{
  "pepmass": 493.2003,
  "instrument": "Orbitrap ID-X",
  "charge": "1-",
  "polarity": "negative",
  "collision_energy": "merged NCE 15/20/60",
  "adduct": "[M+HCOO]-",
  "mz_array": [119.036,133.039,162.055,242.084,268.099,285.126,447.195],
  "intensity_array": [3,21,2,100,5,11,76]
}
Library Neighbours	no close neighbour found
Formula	C24H25FN6O2
Fragments	447.195 C24H24FN6O2-
Neutral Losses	CH2O2 (formic acid from the adduct) to 447.195
Groups	amide; benzene ring; pyrazole; pyrimidine; aryl fluoride
Smiles	CC(C)Oc1ccc(C(=O)NCCn2ncc3c(NCc4ccc(F)cc4)ncnc32)cc1
